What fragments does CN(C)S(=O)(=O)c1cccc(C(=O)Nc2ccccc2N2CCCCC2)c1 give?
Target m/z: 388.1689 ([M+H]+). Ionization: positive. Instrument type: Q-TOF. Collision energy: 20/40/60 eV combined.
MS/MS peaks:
77.0389 2 C6H5+
105.0340 12 C7H5O+
121.0290 4
168.9961 15 C7H5O3S+
171.0924 14 C11H11N2+
173.1077 4 C11H13N2+
175.1238 8 C11H15N2+
212.0385 29 C9H10NO3S+
370.1598 5 C20H24N3O2S+
388.1709 100 C20H26N3O3S+
Ion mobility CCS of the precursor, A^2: 197.1
